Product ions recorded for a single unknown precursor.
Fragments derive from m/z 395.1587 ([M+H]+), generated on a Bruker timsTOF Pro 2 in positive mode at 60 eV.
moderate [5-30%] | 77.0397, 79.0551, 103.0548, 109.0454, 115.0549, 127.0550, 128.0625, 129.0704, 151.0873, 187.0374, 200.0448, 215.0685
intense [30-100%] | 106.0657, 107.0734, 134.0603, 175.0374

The [M+H]+ assignment implies a neutral mass of 395.1587 - 1.0073 = 394.1514 Da.
10 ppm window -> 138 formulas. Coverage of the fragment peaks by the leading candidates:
C15H19FN8O4 +0.2 ppm, 100%
C17H22F4N2O4 -0.4 ppm, 100%
C13H21F3N8OS +0.8 ppm, 100%
C20H21F3N2O3 +2.5 ppm, 100%
No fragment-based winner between C20H21F3N2O3 and C15H19FN8O4; C20H21F3N2O3 is assigned (+2.5 ppm, RDBE 10).
Peak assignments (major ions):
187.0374 C9H6F3O+, loss of C11H16N2O2
175.0374 C8H6F3O+, loss of C12H16N2O2
134.0603 C8H8NO+, loss of C12H14F3NO2
129.0704 C10H9+, loss of C10H13F3N2O3
128.0625 C10H8+, loss of C10H14F3N2O3
107.0734 C7H9N+, loss of C13H13F3NO3
106.0657 C7H8N+, loss of C13H14F3NO3
Fragment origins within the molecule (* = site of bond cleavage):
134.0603 *C(=O)Cc1cnccc1C
107.0734 *Cc1cnccc1C
106.0657 *Cc1cnccc1C
Identified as Cc1ccncc1CC(=O)NC1(c2cccc(OC(F)(F)F)c2)CCOCC1 (molecular formula C20H21F3N2O3).
